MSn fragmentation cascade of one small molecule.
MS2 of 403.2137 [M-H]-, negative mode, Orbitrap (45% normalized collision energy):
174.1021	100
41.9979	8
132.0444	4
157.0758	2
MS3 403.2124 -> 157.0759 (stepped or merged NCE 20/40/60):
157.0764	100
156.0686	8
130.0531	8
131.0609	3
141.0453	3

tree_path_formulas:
C24H27N4O2- -(C14H18N2O2)-> C10H9N2-
{"formula": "C24H28N4O2", "smiles": "CC(C)CC(C(=O)NCCCc1nc2ccccc2[nH]1)N1Cc2ccccc2C1=O"}
